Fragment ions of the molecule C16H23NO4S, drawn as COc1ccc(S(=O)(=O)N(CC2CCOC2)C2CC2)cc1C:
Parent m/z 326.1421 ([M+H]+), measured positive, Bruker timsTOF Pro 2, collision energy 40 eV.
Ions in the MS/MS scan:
HIGH: 169.0324 [C8H9O2S+], 137.0603, 121.0654 [C8H9O+], 91.0549 [C7H7+]
MID: 185.0277 [C8H9O3S+], 106.0418 [C7H6O+], 77.0390 [C6H5+]
